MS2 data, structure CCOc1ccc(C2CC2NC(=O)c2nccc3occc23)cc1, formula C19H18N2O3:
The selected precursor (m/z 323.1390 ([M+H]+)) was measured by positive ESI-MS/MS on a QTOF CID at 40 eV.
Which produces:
- large [over 30%]: 107.0499	118.0296	133.0657
- medium [5 to 30%]: 77.0388	105.0707	121.0656	135.0812	146.0244	149.0947
- small [up to 5%]: 79.0544	90.0346	91.0550	93.0701	103.0547	148.0763	161.0966	277.0972
CCS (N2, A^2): 185.1
